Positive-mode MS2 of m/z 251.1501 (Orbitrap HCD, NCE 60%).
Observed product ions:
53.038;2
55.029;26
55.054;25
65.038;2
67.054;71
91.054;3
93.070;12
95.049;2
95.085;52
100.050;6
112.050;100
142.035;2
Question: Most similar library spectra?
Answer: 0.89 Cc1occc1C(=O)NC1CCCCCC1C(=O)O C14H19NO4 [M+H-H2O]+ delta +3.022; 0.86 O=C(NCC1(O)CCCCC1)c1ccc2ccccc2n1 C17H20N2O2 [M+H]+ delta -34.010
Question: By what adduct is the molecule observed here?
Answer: [M+H-H2O]+
Question: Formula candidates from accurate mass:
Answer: C10H22F2N4S (+0.2 ppm), C12H20N4O3 (-0.6 ppm), C7H21ClN8O (+2.6 ppm), C11H24O7 (+4.4 ppm), C9H21FN4O4 (-4.8 ppm)
Question: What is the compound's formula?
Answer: C12H20N4O3
Question: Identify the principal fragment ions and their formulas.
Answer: 112.050 C4H6N3O+; 95.085 C7H11+; 93.070 C7H9+; 67.054 C5H7+; 55.054 C4H7+
Question: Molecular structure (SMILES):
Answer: Cn1cnn(CC(=O)NCC2(O)CCCCC2)c1=O
